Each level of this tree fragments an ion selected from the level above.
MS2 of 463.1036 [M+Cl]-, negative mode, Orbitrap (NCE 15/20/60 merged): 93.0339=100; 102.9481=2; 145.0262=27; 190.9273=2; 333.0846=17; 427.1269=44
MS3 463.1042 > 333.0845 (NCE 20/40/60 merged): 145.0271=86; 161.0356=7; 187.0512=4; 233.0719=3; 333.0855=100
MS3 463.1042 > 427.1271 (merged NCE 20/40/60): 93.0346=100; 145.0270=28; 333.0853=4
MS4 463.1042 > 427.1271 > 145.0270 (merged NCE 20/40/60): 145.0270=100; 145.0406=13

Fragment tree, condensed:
C23H19ClF3N2O3- -(ClH)-> C23H18F3N2O3- -(C16H14N2O3)-> C7H4F3-
- Provide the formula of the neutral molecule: C23H19F3N2O3
- What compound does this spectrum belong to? N-(2-phenoxyethyl)-2-{[2-(trifluoromethyl)benzoyl]amino}benzamide
- Proposed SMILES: O=C(NCCOc1ccccc1)c1ccccc1NC(=O)c1ccccc1C(F)(F)F
